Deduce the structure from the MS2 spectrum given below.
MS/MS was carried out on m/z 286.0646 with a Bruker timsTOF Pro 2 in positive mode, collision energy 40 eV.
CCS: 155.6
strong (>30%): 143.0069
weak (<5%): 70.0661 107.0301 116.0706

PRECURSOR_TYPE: [M+H]+
From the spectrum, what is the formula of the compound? C13H13ClFNO3
Any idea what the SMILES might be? O=C(Cc1c(F)cccc1Cl)NC1(C(=O)O)CCC1
Proposed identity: 1-[2-(2-chloro-6-fluorophenyl)acetamido]cyclobutane-1-carboxylic acid
